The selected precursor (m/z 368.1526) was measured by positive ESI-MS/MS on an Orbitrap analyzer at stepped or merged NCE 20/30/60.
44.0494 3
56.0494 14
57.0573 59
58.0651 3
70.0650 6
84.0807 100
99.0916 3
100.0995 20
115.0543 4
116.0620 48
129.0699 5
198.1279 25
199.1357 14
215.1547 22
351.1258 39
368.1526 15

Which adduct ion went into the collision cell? [M+H]+. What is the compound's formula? C21H22ClN3O. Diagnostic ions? 84.0807 = tetrahydropyridinium (piperidine type). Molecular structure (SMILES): N#Cc1ccc(OC2c3ccccc3CC2N2CCCC(N)C2)c(Cl)c1.
